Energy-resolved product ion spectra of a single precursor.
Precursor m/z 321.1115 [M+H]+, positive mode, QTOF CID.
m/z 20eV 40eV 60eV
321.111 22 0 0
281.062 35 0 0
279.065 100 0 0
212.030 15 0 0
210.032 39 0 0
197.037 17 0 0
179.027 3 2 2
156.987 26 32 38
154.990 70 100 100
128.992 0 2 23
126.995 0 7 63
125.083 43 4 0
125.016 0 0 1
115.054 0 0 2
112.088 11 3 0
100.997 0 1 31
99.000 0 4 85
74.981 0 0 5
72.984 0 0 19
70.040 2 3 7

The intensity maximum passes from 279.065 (C12H12ClN4O2+) at low energy to 154.990 (C7H4ClO2+) at high energy.
FRAGMENTS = 279.065 C12H12ClN4O2+; 210.032 C10H9ClNO2+; 197.037 C10H10ClO2+; 154.990 C7H4ClO2+; 126.995 C6H4ClO+; 125.083 C5H9N4+; 112.088 C5H10N3+; 99.000 C5H4Cl+
FORMULA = C15H17ClN4O2
SMILES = CC(C)Oc1ccc(Cl)cc1C(=O)N1CC(n2ccnn2)C1
NAME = 1-{1-[5-chloro-2-(propan-2-yloxy)benzoyl]azetidin-3-yl}-1H-1,2,3-triazole
